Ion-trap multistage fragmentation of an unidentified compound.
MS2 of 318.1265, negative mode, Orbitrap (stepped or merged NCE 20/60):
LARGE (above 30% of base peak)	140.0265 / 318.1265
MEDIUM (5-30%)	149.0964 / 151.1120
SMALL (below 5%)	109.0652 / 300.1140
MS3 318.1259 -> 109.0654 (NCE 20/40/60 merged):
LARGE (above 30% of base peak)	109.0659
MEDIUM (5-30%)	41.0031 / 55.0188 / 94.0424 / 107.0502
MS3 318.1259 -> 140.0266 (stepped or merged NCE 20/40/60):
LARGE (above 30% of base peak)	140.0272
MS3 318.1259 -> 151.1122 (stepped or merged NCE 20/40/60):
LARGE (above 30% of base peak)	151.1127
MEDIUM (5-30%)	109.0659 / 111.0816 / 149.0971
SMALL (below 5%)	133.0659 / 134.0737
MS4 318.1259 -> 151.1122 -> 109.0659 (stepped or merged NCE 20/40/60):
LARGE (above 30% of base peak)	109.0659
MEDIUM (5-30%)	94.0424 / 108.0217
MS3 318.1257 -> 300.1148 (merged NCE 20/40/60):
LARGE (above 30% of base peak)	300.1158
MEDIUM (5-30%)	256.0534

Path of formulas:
C18H21ClNO2- -(C11H12ClNO)-> C7H9O-
C18H21ClNO2- -(C11H14O2)-> C7H7ClN-
C18H21ClNO2- -(C8H6ClNO)-> C10H15O- -(C3H6)-> C7H9O-
C18H21ClNO2- -(H2O)-> C18H19ClNO-
What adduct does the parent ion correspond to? [M-H]-. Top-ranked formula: C18H22ClNO2. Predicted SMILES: Cc1c(Cl)cccc1NC(=O)C12CCC(C)(C(=O)C1)C2(C)C.
